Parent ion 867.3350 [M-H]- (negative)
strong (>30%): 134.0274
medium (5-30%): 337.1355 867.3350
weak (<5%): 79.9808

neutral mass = 868.3453
formula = C40H52F4N6O9S
smiles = CCC1C2CN(C(=O)C(C(C)(C)C)NC(=O)OC3CC3CCCCC(F)(F)c3nc4ccc(OC)cc4nc3O2)C1C(=O)NC1(C(=O)NS(=O)(=O)C2(C)CC2)CC1C(F)F
name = Voxilaprevir
instrument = Orbitrap ID-X
collision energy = 20% (normalized)
